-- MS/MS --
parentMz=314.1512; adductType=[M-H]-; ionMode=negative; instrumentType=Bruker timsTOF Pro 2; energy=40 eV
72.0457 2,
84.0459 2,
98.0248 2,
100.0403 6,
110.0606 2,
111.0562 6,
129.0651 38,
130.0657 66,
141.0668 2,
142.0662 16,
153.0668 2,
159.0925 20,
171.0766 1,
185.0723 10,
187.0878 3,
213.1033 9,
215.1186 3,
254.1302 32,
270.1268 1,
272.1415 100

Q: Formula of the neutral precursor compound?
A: C17H21N3O3
Q: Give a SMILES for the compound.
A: CC(=O)N1CC(O)CC1C(=O)NCCc1cccc2[nH]ccc12
